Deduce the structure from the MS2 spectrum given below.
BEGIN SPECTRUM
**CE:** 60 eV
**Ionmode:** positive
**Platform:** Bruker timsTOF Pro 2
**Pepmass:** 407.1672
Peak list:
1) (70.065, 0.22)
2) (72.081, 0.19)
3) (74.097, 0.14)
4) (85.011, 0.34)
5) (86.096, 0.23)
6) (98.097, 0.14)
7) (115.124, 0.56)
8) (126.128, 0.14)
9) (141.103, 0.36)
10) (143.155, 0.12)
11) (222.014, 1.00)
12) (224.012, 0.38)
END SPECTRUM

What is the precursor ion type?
[M+H]+
Neutral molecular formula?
C20H27ClN4OS
Annotated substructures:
tertiary amine; urea; benzene ring; pyrrolidine; thiazole; aryl chloride
Enter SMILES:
C1(N(CC)CC)CCN(C(=O)NCCc2csc(-c3ccc(Cl)cc3)n2)C1
